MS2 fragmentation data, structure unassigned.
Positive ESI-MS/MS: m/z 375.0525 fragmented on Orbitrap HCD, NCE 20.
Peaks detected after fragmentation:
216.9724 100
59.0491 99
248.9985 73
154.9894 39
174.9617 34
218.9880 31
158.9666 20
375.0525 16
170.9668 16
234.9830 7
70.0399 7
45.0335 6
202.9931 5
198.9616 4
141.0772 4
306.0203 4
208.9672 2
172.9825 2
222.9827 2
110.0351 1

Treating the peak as [M+H]+ leaves a neutral of 375.0525 - 1.0073 = 374.0452 Da.
Mass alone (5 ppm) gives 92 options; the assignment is C13H15ClN4O5S, error +0.1 ppm, RDBE 8.
Identify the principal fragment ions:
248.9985 C9H10ClO4S+, loss of C4H6N4O
218.9880 C8H8ClO3S+, loss of C5H8N4O2
216.9724 C8H6ClO3S+, loss of C5H10N4O2
174.9617 C6H4ClO2S+, loss of C7H12N4O3
59.0491 C3H7O+, loss of C10H9ClN4O4S
Explained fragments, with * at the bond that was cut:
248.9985 *S(=O)(=O)c1cc(Cl)ccc1OCCOC
218.9880 *CCOc1ccc(Cl)cc1S(*)(=O)=O
216.9724 *CCOc1ccc(Cl)cc1S(*)(=O)=O
174.9617 *c1ccc(Cl)cc1S(*)(=O)=O
The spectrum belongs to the C13H15ClN4O5S compound COCCOc1ccc(Cl)cc1S(=O)(=O)NC(=O)Cn1cncn1.
